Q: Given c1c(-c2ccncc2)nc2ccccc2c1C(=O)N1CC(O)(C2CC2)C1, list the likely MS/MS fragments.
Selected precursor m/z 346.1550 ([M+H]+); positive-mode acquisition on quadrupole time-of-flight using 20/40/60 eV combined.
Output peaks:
strong (>30%): 346.1554 [C21H20N3O2+] 262.0974 [C16H12N3O+] 206.0842 [C14H10N2+]
medium (5-30%): 205.0767 [C14H9N2+]
weak (<5%): 235.0864 [C15H11N2O+] 179.0730
Collision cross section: 194.6
